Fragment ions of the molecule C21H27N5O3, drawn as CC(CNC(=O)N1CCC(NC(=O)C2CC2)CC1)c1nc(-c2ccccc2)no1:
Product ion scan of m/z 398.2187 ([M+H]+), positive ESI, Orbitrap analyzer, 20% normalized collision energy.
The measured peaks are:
84.0807 : 24 / 127.0865 : 158 / 169.1336 : 1000 / 195.1129 : 80 / 230.0927 : 80 / 398.2190 : 33
